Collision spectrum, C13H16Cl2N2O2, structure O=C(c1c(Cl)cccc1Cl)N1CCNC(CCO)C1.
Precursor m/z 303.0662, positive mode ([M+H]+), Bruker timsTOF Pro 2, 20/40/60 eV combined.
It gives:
(108.984, 115)
(144.961, 296)
(172.957, 999)
(215.999, 141)
(257.026, 69)
(285.057, 74)
(286.043, 78)
(303.067, 567)
